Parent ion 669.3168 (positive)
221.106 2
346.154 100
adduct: [2M+Na]+
formula: C19H21N3O2
smiles: Cc1cccc(C(NC(=O)CN2CCCC2=O)c2ccccn2)c1
name: N-[(3-methylphenyl)(pyridin-2-yl)methyl]-2-(2-oxopyrrolidin-1-yl)acetamide
instrument: Bruker timsTOF Pro 2
collision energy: 40 eV
ccs: 254.5
